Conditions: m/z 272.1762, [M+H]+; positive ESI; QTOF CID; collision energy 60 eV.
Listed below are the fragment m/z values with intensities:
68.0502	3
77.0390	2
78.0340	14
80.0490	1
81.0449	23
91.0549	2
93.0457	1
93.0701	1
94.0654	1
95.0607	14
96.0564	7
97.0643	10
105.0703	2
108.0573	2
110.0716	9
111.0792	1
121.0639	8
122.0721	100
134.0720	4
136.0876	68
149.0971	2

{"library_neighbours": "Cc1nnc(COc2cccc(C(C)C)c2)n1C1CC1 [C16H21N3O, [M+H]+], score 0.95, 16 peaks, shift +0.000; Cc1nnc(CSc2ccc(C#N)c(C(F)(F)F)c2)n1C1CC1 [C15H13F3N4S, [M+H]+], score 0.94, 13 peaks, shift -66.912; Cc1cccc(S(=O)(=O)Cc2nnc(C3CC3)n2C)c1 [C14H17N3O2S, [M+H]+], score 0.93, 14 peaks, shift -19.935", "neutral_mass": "271.1685", "candidate_formulas": "C16H21N3O (+1.7 ppm), C13H22FN3O2 (-2.5 ppm), C10H23F2N3O3 (-6.7 ppm), C9H18FN9 (+7.4 ppm); 8 CHNOPSFCl formulas within 10 ppm", "formula": "C16H21N3O", "smiles": "Cc1ccc(C)c(OCc2nnc(C)n2C2CC2)c1C"}
